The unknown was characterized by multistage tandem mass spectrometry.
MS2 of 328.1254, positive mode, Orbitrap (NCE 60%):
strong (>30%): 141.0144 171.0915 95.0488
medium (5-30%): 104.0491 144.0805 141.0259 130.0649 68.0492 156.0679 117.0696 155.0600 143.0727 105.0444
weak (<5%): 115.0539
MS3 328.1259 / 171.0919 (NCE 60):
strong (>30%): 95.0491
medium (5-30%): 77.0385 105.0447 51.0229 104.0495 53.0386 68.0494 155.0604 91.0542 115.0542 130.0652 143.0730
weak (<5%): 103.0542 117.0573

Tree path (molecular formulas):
C18H16F2N3O+, minus C7H5F2NO gives C11H11N2+
{"adduct": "[M+H]+", "formula": "C18H15F2N3O", "smiles": "O=C(NCCc1cnn(-c2ccccc2)c1)c1cccc(F)c1F"}
